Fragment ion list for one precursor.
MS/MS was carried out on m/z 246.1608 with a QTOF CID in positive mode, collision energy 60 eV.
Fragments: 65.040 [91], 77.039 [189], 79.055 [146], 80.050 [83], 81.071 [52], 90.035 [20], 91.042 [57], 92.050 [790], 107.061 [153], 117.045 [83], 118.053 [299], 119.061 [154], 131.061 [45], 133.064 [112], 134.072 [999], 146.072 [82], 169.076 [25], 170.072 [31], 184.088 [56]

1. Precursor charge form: [M+H]+
2. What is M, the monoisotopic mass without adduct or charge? 245.1528
3. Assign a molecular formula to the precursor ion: C14H20N3O+
4. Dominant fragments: 134.072 C7H8N3+; 118.053 C7H6N2+; 92.050 C6H6N+
5. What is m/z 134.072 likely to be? C7H8N3+
6. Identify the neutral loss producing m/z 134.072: C7H12O
7. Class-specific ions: 77.039 = phenyl
8. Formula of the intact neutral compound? C14H19N3O
9. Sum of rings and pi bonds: 7
10. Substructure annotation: methoxy; aniline nitrogen; benzene ring; imidazole
11. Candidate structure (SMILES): COCCC1(CNc2nc3ccccc3[nH]2)CC1
